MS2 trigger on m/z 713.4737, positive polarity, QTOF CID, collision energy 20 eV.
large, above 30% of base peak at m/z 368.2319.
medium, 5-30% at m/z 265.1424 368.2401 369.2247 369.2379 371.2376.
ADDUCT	[2M+Na]+
NEUTRAL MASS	345.2416
FORMULA	C20H31N3O2
